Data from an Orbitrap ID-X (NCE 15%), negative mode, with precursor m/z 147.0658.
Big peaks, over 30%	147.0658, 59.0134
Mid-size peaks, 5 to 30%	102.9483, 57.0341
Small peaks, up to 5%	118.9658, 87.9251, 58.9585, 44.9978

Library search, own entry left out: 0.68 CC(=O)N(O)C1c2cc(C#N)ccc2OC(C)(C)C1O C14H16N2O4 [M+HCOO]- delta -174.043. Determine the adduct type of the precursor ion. [M-H]-. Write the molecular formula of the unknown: C6H12O4. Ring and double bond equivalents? 1.
